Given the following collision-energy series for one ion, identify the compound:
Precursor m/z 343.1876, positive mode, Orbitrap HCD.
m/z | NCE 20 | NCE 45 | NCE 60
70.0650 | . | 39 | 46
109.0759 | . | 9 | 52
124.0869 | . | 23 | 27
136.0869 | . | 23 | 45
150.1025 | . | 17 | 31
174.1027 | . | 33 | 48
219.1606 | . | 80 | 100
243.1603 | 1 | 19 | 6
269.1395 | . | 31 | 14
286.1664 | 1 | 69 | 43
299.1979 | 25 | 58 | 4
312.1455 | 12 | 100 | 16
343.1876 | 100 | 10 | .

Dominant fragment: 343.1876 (C17H23N6O2+) at low energy, 219.1606 (C12H19N4+) at high energy.
1. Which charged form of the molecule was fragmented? [M+H]+
2. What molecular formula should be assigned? C17H22N6O2
3. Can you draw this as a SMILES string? Cc1ncnc(N2CC3CN(c4cc(=O)n(C)c(=O)[nH]4)CC3C2)c1C
